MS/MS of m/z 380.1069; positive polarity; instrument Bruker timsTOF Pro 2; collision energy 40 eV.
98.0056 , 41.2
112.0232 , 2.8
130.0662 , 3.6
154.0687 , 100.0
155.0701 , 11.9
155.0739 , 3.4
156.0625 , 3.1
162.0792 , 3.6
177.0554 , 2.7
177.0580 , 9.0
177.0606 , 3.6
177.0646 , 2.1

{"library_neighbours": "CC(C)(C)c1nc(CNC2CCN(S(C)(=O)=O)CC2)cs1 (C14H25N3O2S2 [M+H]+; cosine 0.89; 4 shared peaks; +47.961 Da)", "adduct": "[M+Na]+", "neutral_mass": "357.1181", "candidate_formulas": "C12H19ClF3N5O2 (-0.7 ppm), C15H23N3O3S2 (-1.1 ppm), C20H20FNO2S (-6.2 ppm), C15H23F4NS2 (-8.8 ppm), C17H21F2NO3S (-9.4 ppm); 78 CHNOPSFCl formulas within 10 ppm", "formula": "C15H23N3O3S2", "fragments": "154.0687 C8H12NS+, 98.0056 C4H4NS+", "groups": "sulfone, thiazole", "smiles": "CC(C)c1noc(C(C)S(=O)(=O)Cc2csc(C(C)(C)C)n2)n1"}
